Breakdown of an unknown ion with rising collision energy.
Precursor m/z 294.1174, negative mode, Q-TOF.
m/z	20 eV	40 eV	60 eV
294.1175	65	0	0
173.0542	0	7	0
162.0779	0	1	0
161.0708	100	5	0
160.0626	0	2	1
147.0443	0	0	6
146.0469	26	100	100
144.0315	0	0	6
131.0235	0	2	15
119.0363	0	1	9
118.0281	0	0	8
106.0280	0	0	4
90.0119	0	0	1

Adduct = [M-H]-
Fragments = 146.0469 C6H4N5-; 131.0235 C7H3N2O-
Formula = C13H15F2N5O
Smiles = CCNc1cnc(-c2noc(CC3CC(F)(F)C3)n2)cn1
Name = 5-{5-[(3,3-difluorocyclobutyl)methyl]-1,2,4-oxadiazol-3-yl}-N-ethylpyrazin-2-amine
